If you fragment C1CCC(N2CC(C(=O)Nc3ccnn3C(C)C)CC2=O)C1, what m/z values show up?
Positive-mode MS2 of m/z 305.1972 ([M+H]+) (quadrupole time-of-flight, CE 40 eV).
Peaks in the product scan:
69.0699: 9 [C5H9+], 84.0555: 31 [C3H6N3+], 98.0967: 100 [C6H12N+], 120.0559: 24 [C6H6N3+], 138.0666: 82 [C6H8N3O+]
148.0508: 6 [C7H6N3O+], 166.0615: 92 [C7H8N3O2+], 195.0876: 7 [C8H11N4O2+]
Ion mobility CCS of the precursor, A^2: 173.5
